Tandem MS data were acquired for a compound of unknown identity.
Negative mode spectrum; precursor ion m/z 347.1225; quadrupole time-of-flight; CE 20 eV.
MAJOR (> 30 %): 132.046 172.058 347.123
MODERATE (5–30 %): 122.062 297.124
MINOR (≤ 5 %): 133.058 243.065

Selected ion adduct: [M-H]-. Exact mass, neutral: 348.1285. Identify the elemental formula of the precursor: C18H17F2N2O3-. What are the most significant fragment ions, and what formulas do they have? 297.124 C17H17N2O3-, 172.058 C8H8F2NO-, 132.046 C8H6NO-. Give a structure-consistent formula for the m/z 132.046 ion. C8H6NO-. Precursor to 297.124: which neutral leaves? CF2. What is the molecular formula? C18H18F2N2O3. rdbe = 10. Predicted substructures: amide, benzene ring. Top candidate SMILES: Cc1cccc(OC(F)F)c1NC(=O)C(=O)NCCc1ccccc1.
